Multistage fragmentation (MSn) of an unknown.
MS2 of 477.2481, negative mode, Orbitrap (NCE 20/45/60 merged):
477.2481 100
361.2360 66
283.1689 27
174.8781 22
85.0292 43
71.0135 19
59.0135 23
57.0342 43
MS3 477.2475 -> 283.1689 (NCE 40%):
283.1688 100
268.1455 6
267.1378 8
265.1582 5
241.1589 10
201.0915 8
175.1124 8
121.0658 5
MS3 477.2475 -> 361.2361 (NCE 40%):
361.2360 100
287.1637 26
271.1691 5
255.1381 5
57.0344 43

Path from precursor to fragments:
C26H37O8- -(C7H14O6)-> C19H23O2-
C26H37O8- -(C4H4O4)-> C22H33O4-
ADDUCT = [M-H]-
FORMULA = C26H38O8
SMILES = C=C1CC2C(C)(CCC(=O)O)C(C(C)(C)O)CCC2(C)C2C(=O)OC(C)(C(=O)OC)C(=O)C12C
